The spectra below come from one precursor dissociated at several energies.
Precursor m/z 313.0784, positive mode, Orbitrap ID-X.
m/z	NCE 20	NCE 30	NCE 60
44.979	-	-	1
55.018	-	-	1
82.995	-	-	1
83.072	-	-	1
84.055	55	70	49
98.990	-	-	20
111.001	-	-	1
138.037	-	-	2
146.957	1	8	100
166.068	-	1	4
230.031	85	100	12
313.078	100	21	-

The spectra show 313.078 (C12H17N4O2S2+) as the strongest signal at low energy, with 146.957 (C4H3O2S2+) taking its place at high energy.
What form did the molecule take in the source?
[M+H]+
MS2 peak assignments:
230.031 C9H12NO2S2+; 146.957 C4H3O2S2+; 84.055 C3H6N3+
What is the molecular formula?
C12H16N4O2S2
Name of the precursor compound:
2-(4-METHYL-4H-1,2,4-TRIAZOL-3-YL)-1-(THIOPHENE-2-SULFONYL)PIPERIDINE
SMILES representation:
Cn1cnnc1C1CCCCN1S(=O)(=O)c1cccs1
